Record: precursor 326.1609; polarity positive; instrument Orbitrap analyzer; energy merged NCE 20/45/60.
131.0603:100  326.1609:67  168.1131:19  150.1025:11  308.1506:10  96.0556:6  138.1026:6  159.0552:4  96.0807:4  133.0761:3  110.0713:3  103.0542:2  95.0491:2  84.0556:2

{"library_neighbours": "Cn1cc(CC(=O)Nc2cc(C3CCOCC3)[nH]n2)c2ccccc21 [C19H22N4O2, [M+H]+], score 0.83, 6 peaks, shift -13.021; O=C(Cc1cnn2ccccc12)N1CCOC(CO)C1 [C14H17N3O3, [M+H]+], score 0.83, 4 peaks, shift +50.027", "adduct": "[M+H]+", "neutral_mass": "325.1539", "formula": "C17H19N5O2", "precursor_ion": "C17H20N5O2+", "groups": "amide; benzene ring; pyrazole", "smiles": "O=C(Cc1ccc2cn[nH]c2c1)Nc1cc(C2CCOCC2)[nH]n1"}
